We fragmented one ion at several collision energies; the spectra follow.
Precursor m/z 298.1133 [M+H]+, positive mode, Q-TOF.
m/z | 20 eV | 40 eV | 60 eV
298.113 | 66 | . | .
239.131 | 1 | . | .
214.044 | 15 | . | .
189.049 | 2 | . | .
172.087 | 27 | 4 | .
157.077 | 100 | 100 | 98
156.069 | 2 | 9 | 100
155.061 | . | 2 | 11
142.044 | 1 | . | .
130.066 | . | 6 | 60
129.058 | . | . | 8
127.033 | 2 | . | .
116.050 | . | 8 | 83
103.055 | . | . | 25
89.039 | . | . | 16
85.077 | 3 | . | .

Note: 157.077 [C10H9N2+] is the top peak at low CE, replaced by 156.069 [C10H8N2+] once the energy is high.
FRAGMENTS	214.044 C11H8N3S+, 172.087 C10H10N3+, 157.077 C10H9N2+, 156.069 C10H8N2+, 155.061 C10H7N2+, 89.039 C7H5+
FORMULA	C15H15N5S
SMILES	c1ccc(-c2ncc[nH]2)c(CNc2nc(C3CC3)ns2)c1
